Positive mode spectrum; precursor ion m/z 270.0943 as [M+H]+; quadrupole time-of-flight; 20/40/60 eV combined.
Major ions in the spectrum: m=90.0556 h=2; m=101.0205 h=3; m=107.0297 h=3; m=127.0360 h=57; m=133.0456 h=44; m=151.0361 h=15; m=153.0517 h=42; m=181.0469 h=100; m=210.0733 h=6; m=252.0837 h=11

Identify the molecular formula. C13H13F2NO3
Predicted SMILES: O=C(O)CCNC(=O)C1CC1c1cc(F)ccc1F
